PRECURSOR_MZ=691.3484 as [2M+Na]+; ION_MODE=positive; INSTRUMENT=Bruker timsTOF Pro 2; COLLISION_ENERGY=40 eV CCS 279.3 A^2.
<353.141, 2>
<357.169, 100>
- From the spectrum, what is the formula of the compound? C20H22N4O
- Fragment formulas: 357.169 C20H22N4NaO+
